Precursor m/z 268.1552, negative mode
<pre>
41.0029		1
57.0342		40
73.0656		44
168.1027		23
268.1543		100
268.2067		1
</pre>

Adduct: [M-H]-
Candidate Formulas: C14H23NO4 (-0.9 ppm), C9H24ClN5O2 (+2.3 ppm), C15H24FNS (+4.2 ppm), C7H20FN7O3 (+4.9 ppm); 7 CHNOPSFCl formulas within 5 ppm
Formula: C14H23NO4
Fragments: 168.1027 C9H14NO2-, 73.0656 C4H9O-, 57.0342 C3H5O-
Rdbe: 4
Smiles: CC(C)(C)OC(=O)N1CC(C(=O)O)C2(CCCC2)C1
Instrument: Orbitrap ID-X
Collision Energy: stepped or merged NCE 20/45/60
